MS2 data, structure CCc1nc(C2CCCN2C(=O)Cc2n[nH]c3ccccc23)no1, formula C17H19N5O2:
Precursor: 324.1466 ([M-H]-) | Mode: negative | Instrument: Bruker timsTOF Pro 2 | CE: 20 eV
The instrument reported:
97.041:100
131.061:4
157.041:21
166.098:7
174.067:8
187.087:3
224.083:10
226.099:13
241.110:11
251.094:13
253.109:2
268.120:8
324.147:69
Ion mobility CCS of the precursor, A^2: 177.0
